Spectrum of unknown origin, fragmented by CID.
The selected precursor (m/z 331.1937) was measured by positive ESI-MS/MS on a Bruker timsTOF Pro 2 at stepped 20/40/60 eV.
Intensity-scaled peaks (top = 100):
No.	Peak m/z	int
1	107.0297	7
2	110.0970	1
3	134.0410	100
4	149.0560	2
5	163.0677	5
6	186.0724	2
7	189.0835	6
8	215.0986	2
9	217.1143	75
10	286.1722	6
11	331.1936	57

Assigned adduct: [M+H]+. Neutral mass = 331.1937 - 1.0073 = 330.1864 Da.
10 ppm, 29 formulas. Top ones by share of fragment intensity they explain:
C17H30O4S -0.2 ppm, 50%
C18H23FN4O +2.5 ppm, 99%
C11H20F2N10 +7.2 ppm, 93%
C15H29F3O2S +7.2 ppm, 49%
C13H26N6O2S +8.0 ppm, 96%
For C18H23FN4O, m/z 107.0297 corresponds to C7H4F+; C13H26N6O2S offers no such fragment.
Preferred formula C18H23FN4O -- +2.5 ppm, RDBE 9, strongest fragment support.
Fragment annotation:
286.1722 C17H21FN3+, loss of formamide (or NH3 + CO) (CH3NO)
217.1143 C13H14FN2+, loss of C5H10N2O
189.0835 C11H10FN2+, loss of C7H14N2O
163.0677 C9H8FN2+, loss of C9H16N2O
134.0410 C8H5FN+, loss of C10H19N3O
107.0297 C7H4F+, loss of C11H20N4O
Cleavage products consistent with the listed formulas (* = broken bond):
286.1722 *C1CCCN1C1CCN(Cc2ccc(F)cc2C#N)CC1
217.1143 *C1CCN(Cc2ccc(F)cc2C#N)CC1
134.0410 *Cc1ccc(F)cc1C#N
107.0297 *Cc1ccc(F)cc1*
Answer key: 1-{1-[(2-cyano-4-fluorophenyl)methyl]piperidin-4-yl}pyrrolidine-2-carboxamide (C18H23FN4O); SMILES N#Cc1cc(F)ccc1CN1CCC(N2CCCC2C(N)=O)CC1
